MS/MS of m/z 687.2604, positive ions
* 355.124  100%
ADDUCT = [2M+Na]+
NEUTRAL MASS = 332.1348
FORMULA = C15H19F3N2O3
INSTRUMENT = Bruker timsTOF Pro 2
COLLISION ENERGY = 20 eV
CCS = 253.3
